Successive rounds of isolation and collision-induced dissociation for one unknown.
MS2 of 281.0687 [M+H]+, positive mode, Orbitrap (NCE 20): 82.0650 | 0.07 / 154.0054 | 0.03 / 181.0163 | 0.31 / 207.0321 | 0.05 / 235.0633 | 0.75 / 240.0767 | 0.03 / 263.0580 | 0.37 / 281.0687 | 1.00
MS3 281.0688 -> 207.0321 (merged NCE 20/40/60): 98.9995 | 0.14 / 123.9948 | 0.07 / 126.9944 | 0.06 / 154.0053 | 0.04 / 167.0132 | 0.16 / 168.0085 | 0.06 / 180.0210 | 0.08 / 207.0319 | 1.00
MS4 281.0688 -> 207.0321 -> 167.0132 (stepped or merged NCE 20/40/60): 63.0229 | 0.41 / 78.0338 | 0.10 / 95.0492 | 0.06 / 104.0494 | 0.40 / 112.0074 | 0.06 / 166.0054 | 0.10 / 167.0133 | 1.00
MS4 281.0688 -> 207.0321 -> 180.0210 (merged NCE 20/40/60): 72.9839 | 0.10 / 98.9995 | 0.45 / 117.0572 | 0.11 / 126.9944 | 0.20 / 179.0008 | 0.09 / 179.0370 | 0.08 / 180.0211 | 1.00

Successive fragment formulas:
C13H14ClN2O3+ -(C3H6O2)-> C10H8ClN2O+ -(C2H2N)-> C8H6ClNO+
C13H14ClN2O3+ -(C3H6O2)-> C10H8ClN2O+ -(CHN)-> C9H7ClNO+
MolecularFormula:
C13H13ClN2O3
Report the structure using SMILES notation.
O=C(O)C1CCN(c2noc3ccc(Cl)cc23)CC1
What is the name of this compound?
1-(5-chloro-1,2-benzoxazol-3-yl)piperidine-4-carboxylic acid
